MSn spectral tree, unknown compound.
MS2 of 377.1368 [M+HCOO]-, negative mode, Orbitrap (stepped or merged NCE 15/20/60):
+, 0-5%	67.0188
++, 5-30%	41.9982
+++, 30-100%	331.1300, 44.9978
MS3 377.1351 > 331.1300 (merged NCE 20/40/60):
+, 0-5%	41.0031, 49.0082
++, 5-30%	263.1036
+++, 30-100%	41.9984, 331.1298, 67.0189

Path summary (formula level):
C18H21N2O7- -(CH2O2)-> C17H19N2O5-
formula	C17H20N2O5
smiles	COc1cc(OC)cc(C(=O)NCCCNC(=O)c2ccco2)c1
